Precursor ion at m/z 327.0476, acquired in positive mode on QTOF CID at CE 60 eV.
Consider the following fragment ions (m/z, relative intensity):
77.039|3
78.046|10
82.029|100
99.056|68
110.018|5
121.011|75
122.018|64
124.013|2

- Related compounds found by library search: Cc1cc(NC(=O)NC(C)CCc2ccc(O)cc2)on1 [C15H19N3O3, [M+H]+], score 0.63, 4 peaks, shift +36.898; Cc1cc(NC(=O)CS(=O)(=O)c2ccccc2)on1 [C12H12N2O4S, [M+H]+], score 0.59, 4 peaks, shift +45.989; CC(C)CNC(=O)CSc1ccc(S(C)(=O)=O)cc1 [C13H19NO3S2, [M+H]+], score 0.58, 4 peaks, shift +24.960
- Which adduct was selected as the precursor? [M+H]+
- Molecular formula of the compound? C13H14N2O4S2
- Main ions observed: 121.011 C7H5S+; 99.056 C4H7N2O+; 82.029 C4H4NO+
- Diagnostic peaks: 77.039 = phenyl
- how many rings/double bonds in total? 8
- Report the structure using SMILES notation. Cc1cc(NC(=O)CSc2ccc(S(C)(=O)=O)cc2)on1
- Identity: 2-[(4-methanesulfonylphenyl)sulfanyl]-N-(3-methyl-1,2-oxazol-5-yl)acetamide
